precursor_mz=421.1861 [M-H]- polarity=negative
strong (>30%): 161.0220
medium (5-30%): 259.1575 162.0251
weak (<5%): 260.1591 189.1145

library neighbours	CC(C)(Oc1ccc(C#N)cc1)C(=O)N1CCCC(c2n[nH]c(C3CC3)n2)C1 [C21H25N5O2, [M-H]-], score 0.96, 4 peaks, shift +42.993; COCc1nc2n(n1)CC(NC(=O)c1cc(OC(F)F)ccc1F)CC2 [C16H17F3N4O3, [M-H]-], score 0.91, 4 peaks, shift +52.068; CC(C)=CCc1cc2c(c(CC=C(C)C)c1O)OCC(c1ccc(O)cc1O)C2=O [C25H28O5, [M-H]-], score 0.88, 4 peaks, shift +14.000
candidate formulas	C21H25F3N4O2 (+1.0 ppm), C17H27N8O3P (-2.4 ppm), C11H32ClN8O5P (+2.8 ppm), C17H32Cl2N6O2 (-7.1 ppm); 136 CHNOPSFCl formulas within 10 ppm
formula	C21H25F3N4O2
fragments	161.0220 C7H4F3O-
groups	amide; benzene ring; piperidine; trifluoromethyl
smiles	C(F)(F)(F)c1ccc(OC(C)(C)C(=O)N2CCCC(c3n[nH]c(C4CC4)n3)C2)cc1
instrument	Bruker timsTOF Pro 2
collision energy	40 eV
ccs	201.7
